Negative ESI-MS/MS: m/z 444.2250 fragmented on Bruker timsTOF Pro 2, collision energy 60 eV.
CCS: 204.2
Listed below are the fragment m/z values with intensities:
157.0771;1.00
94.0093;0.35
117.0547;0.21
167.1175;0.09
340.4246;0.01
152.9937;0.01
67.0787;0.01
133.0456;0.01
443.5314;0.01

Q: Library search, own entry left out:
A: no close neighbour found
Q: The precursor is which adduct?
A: [M+HCOO]-
Q: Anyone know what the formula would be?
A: C21H29N5O3
Q: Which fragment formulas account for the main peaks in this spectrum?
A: 167.1175 C9H15N2O-; 157.0771 C10H9N2-
Q: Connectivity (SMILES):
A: Cc1nn(-c2ccccc2)cc1CNC(=O)N1CCCC(O)(CC(=O)N(C)C)C1
